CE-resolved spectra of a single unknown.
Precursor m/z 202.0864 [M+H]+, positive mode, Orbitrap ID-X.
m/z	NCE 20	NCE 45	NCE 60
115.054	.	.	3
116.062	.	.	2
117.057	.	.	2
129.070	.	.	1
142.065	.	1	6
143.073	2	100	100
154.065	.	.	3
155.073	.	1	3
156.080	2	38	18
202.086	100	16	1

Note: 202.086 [C12H12NO2+] is the top peak at low CE, replaced by 143.073 [C10H9N+] once the energy is high.
formula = C12H11NO2
smiles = O=C(O)CCc1ccnc2ccccc12
name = 4-quinolinepropanoic acid
